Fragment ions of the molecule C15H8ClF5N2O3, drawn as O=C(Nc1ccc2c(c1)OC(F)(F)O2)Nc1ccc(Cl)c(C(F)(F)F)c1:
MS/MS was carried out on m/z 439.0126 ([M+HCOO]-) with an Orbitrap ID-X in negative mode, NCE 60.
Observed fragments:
strong (>30%): 193.998 [C7H4ClF3N-]
medium (5-30%): 106.030 [C6H4NO-] 172.021 [C7H4F2NO2-]
weak (<5%): 78.035 [C5H4N-] 104.014 [C6H2NO-] 132.009 [C7H2NO2-]
